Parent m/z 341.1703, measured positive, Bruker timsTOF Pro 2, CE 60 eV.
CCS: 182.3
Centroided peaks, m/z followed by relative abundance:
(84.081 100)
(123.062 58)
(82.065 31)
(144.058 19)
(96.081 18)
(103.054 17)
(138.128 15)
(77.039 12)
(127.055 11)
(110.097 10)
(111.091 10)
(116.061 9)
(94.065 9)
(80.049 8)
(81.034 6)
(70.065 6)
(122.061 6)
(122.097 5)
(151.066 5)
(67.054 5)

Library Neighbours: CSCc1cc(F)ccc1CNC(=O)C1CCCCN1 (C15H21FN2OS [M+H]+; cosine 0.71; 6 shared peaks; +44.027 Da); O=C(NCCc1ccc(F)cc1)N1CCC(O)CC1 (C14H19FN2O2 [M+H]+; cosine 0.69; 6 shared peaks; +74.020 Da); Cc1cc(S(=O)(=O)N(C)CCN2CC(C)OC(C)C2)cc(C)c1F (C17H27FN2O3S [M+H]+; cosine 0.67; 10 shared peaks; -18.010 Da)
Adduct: [M+H]+
Formula: C17H25FN2O2S
Rdbe: 6
Smiles: C1CN(CC2CC2)CCC1NS(=O)(=O)c1cc(C)c(F)c(C)c1
Name: N-[1-(cyclopropylmethyl)piperidin-4-yl]-4-fluoro-3,5-dimethylbenzene-1-sulfonamide
